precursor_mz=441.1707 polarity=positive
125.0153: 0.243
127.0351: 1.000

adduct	[M+Na]+
formula	C21H24F2N4O3
precursor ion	C21H24F2N4NaO3+
fragments	127.0351 C7H5F2+
smiles	O=C(NCc1noc2c1CCCC2)NC1CCCN(Cc2ccc(F)cc2F)C1=O
instrument	Orbitrap ID-X
collision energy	NCE 60
